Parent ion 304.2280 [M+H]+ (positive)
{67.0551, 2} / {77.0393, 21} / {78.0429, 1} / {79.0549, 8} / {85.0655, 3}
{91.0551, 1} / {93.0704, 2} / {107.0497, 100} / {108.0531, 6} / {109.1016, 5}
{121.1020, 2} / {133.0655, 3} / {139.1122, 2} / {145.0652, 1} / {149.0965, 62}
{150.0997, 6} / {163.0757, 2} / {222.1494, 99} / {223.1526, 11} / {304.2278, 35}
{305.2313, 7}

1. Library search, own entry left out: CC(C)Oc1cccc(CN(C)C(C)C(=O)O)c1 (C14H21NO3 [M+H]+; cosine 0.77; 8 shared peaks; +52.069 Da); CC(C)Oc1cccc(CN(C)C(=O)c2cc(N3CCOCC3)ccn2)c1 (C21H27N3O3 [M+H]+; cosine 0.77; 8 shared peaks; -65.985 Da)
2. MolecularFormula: C19H29NO2
3. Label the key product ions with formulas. 222.1494 C13H20NO2+; 149.0965 C10H13O+; 107.0497 C7H7O+; 79.0549 C6H7+; 77.0393 C6H5+
4. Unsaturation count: 6
5. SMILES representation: O1CCC(NCc2cccc(OC(C)C)c2)CC12CCCC2
6. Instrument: Bruker timsTOF Pro 2
7. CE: stepped 20/40/60 eV
8. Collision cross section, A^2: 183.9
